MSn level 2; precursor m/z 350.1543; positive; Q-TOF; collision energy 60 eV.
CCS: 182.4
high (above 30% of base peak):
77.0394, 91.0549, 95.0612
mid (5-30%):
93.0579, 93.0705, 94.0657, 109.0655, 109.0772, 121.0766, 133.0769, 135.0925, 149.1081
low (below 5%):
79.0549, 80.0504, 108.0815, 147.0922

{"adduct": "[M+H]+", "formula": "C17H23N3O3S", "smiles": "O=S(=O)(c1cc(C)ccc1OC)N1CCCCC1c1cc(C)n[nH]1"}
